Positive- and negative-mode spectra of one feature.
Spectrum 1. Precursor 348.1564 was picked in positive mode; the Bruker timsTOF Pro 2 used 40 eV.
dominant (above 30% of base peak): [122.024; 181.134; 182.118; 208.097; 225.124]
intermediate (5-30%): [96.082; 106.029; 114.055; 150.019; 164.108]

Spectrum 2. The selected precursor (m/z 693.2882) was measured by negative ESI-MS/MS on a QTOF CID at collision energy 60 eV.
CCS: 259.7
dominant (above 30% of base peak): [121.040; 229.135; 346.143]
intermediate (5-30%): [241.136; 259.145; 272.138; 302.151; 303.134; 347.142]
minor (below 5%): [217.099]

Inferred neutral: 347.1491 from 348.1564 as [M+H]+, 347.1477 from 693.2882 as [2M-H]-
Q: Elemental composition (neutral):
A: C17H21N3O5
Q: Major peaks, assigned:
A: from the [2M-H]- precursor, 303.134 C16H19N2O4-; 259.145 C15H19N2O2-; 241.136 C15H17N2O-; 229.135 C14H17N2O-; 121.040 C6H5N2O-
Q: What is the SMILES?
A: NC(=O)C1CCOC1C1CCN(C(=O)c2ccc(C(=O)O)nc2)CC1
